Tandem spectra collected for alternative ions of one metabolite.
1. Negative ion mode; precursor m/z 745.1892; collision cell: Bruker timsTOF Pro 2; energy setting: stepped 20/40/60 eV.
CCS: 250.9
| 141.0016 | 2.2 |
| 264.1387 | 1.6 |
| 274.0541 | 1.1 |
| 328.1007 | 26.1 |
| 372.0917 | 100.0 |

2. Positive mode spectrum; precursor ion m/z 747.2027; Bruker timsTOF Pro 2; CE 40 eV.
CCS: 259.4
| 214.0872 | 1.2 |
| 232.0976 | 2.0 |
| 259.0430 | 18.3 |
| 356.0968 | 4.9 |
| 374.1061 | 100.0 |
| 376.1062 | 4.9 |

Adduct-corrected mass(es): 373.0982 from 745.1892 as [2M-H]-; 373.0977 from 747.2027 as [2M+H]+.
Formula: C19H19NO5S
Fragments: from the [2M-H]- precursor, 372.0917 C19H18NO5S-; 328.1007 C18H18NO3S-
Smiles: S(=O)(=O)(Cc1cccc(C(=O)N2CCC(C(=O)O)C2)c1)c1ccccc1
